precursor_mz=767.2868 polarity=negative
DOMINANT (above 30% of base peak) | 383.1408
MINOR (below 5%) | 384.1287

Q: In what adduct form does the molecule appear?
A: [2M-H]-
Q: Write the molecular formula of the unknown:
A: C24H20N2O3
Q: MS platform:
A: Bruker timsTOF Pro 2
Q: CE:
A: 20 eV
Q: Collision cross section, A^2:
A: 277.1
